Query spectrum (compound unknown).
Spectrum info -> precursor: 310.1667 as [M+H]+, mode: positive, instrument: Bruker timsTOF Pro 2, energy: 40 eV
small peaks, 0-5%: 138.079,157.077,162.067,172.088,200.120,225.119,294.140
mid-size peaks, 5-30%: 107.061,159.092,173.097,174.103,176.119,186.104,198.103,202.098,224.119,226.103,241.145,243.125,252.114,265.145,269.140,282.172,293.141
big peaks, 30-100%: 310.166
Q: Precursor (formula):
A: C17H20N5O+
Q: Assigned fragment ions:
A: 293.141 C17H17N4O+; 174.103 C10H12N3+; 159.092 C10H11N2+
Q: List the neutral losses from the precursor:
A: H3N (ammonia) to 293.141
Q: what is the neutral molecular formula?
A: C17H19N5O
Q: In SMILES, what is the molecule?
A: Cc1nc(O)c2c(n1)CN(c1nc(C3CC3)nc3c1CCC3)C2
